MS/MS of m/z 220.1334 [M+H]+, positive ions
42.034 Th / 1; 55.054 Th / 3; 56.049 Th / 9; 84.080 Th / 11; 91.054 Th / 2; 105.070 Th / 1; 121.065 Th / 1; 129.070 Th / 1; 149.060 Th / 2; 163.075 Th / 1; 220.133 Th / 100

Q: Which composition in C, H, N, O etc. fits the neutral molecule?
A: C13H17NO2
Q: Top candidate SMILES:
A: COC(=O)c1ccc(C2CCNCC2)cc1
Q: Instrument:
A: Orbitrap ID-X
Q: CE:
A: merged NCE 20/45/60
